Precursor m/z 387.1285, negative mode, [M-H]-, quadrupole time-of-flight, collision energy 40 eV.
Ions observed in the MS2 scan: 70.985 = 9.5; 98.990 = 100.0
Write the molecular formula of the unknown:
C22H20N4OS
Contained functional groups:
amide; thioether; benzene ring
Annotation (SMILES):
c1cc2ccccc2cc1CN(C)C(=O)c1ccc(CSc2nnc[nH]2)cc1
